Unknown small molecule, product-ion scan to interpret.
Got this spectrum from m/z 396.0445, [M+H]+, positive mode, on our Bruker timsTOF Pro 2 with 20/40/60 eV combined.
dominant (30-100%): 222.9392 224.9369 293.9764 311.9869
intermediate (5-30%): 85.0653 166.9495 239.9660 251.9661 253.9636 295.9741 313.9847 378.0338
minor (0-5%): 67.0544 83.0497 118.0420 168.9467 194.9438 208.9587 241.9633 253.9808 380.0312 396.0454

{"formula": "C17H18BrNO5", "smiles": "O=C(O)CCN(C(=O)c1cc2cccc(Br)c2o1)C1CCOCC1"}
